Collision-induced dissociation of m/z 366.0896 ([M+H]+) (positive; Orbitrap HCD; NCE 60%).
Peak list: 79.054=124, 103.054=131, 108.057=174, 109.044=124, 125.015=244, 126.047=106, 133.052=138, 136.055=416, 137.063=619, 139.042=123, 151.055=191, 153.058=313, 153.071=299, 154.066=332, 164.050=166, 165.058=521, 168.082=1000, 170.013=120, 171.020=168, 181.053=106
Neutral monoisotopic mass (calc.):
365.0830
Which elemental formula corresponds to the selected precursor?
C18H18ClFNO4+
Interpreted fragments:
168.082 C9H11FNO+; 165.058 C9H8FNO+; 137.063 C8H8FN+
The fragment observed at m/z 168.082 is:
C9H11FNO+
Neutral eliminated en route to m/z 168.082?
C9H7ClO3
Any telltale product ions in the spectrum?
125.015 = chlorobenzyl; 109.044 = fluorobenzyl
What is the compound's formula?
C18H17ClFNO4
Equivalents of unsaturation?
10
Can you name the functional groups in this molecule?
lactam; methoxy; benzene ring; aryl fluoride; aryl chloride
Any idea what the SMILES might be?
COc1ccc(N2Cc3cc(Cl)cc(OC)c3OC(C)C2=O)cc1F
